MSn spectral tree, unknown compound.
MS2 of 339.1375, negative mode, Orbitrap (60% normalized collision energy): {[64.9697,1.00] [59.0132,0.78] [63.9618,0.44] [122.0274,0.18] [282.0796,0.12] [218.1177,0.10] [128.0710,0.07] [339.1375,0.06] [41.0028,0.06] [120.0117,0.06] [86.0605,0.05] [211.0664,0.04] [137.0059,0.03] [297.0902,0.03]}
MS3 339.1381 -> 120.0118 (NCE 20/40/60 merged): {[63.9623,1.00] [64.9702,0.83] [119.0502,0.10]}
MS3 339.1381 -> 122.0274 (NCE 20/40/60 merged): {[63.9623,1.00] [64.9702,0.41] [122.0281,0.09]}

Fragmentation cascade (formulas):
C16H23N2O4S- -(C13H17NO2)-> C3H6NO2S-
C16H23N2O4S- -(C13H15NO2)-> C3H8NO2S-
{"adduct": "[M-H]-", "formula": "C16H24N2O4S", "smiles": "CCCNS(=O)(=O)c1ccc(CCC(=O)N2CCOCC2)cc1"}
